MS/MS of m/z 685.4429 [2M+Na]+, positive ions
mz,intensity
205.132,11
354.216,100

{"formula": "C19H29N3O2", "fragments": "354.216 C19H29N3NaO2+, 205.132 C10H18N2NaO+", "smiles": "C1CC1N(CC1CCCN1C(=O)c1cc(CC(C)C)c[nH]1)C(C)=O", "instrument": "Bruker timsTOF Pro 2", "collision_energy": "40 eV", "ccs": "266.7"}
